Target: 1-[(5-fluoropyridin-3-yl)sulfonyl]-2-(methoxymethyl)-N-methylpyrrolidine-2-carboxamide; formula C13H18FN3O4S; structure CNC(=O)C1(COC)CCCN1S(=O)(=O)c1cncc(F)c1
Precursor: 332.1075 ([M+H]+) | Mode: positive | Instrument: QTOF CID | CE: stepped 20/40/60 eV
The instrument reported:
+++ [>30%] | 114.0919,273.0710
++ [5-30%] | 112.0761,96.0250,243.0605,82.0661,332.1081,80.0505,98.0606,113.0835,83.0735,300.0820
+ [<5%] | 85.0657,84.0813,76.0194,140.0947
Collision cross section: 167.9
